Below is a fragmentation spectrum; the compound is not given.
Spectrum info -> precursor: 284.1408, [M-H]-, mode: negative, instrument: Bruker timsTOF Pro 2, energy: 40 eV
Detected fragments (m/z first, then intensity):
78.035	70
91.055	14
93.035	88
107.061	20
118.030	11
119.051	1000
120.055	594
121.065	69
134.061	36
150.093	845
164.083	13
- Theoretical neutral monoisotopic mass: 285.1477
- Major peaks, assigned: 150.093 C9H12NO-; 120.055 C6H6N3-; 119.051 C8H7O-
- Anyone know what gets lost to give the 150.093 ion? C7H6N2O
- What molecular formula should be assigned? C16H19N3O2
- What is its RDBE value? 9
- SMILES: CC(c1cccc(O)c1)N(C)C(=O)NCc1cccnc1
